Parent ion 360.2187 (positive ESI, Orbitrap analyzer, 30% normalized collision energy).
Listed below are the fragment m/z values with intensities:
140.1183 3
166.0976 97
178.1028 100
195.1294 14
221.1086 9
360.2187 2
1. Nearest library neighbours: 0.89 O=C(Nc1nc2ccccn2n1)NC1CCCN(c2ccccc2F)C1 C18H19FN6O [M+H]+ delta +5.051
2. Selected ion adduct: [M+H]+
3. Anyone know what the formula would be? C19H26FN5O
4. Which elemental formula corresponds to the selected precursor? C19H27FN5O+
5. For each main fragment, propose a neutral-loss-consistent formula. 195.1294 C11H16FN2+; 178.1028 C11H13FN+; 166.0976 C8H12N3O+
6. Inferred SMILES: CCn1nc(C)c(NC(=O)NC2CCCN(c3ccccc3F)C2)c1C
